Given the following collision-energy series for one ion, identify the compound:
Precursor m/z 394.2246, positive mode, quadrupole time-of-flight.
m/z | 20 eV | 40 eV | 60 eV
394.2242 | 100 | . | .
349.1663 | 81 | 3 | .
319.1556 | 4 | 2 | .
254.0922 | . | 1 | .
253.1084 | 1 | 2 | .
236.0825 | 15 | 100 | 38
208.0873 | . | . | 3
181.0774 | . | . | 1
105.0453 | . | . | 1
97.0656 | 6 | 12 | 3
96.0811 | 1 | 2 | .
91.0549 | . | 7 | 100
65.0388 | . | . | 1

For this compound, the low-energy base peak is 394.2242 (C22H28N5O2+) and the high-energy base peak is 91.0549 (C7H7+).
Which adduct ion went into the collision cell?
[M+H]+
Determine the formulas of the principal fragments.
349.1663 C20H21N4O2+, 236.0825 C14H10N3O+, 97.0656 C6H9O+, 91.0549 C7H7+
So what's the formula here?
C22H27N5O2
Enter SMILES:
CN(C)C1(CNC(=O)c2cnc3c(cnn3Cc3ccccc3)c2)CCOCC1
What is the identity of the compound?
1-benzyl-N-{[4-(dimethylamino)oxan-4-yl]methyl}-1H-pyrazolo[3,4-b]pyridine-5-carboxamide
